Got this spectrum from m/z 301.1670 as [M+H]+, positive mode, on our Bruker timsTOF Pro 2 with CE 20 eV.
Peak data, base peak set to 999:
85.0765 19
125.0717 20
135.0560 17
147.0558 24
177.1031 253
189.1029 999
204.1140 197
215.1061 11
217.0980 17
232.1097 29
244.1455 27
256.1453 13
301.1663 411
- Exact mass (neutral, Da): 300.1586
- Peak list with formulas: 189.1029 C11H13N2O+, 177.1031 C10H13N2O+
- Loss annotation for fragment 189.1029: C5H8N2O
- Which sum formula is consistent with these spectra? C16H20N4O2
- Rings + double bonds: 9
- Detected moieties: benzene ring, imidazole
- Annotation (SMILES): CCCc1noc(Cn2c(=O)n(CCC)c3ccccc32)n1
